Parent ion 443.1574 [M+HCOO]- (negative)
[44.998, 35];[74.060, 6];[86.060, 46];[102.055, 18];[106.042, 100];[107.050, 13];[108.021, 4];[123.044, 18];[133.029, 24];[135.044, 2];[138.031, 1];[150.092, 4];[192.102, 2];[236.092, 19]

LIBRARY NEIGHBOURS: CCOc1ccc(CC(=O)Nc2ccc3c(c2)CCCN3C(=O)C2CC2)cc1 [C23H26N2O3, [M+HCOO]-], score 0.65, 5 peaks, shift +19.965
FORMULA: C20H22N4O5
CLASS: Phenylpropanoids and polyketides / Depsides and depsidones
NAME: Camostat Mesilate
SMILES: CN(C)C(=O)COC(=O)Cc1ccc(OC(=O)c2ccc(N=C(N)N)cc2)cc1
INSTRUMENT: Orbitrap ID-X
COLLISION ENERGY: NCE 60%
